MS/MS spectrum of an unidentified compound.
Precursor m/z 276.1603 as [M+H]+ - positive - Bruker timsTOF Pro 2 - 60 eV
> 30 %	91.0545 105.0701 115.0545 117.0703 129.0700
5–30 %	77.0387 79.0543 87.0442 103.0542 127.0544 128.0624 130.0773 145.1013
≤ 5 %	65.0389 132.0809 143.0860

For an [M+H]+ ion, the uncharged species has mass 276.1603 - 1.0073 = 275.1530 Da.
11 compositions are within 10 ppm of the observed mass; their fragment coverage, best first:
C16H21NO3 +3.2 ppm, 100%
C14H18FN5 -5.8 ppm, 97%
C9H18FN7O2 +8.8 ppm, 62%
C11H19F2N5O -10.0 ppm, 48%
C10H22N5O2P +6.9 ppm, 47%
Fragment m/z 87.0442 (C4H7O2+) is derivable from C16H21NO3 only; C14H18FN5 lacks the atoms for it.
With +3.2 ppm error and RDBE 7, C16H21NO3 fits the fragments better than the alternatives.
Fragment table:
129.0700 C10H9+, loss of C6H13NO3
117.0703 C9H9+, loss of C7H13NO3
115.0545 C9H7+, loss of C7H15NO3
105.0701 C8H9+, loss of C8H13NO3
91.0545 C7H7+, loss of C9H15NO3; benzyl/tropylium
Best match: c12ccccc1C(CC)N(C(=O)C1COCCO1)CC2 [C16H21NO3]
